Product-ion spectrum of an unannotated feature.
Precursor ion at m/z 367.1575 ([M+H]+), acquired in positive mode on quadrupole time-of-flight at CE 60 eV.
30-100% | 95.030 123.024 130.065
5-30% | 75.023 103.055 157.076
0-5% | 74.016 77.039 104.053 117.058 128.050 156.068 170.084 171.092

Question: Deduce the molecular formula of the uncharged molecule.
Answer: C20H19FN4O2
Question: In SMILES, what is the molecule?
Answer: Cc1nccn1-c1ccccc1CNC(=O)CNC(=O)c1ccccc1F
Question: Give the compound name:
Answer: 2-[(2-fluorophenyl)formamido]-N-{[2-(2-methyl-1H-imidazol-1-yl)phenyl]methyl}acetamide
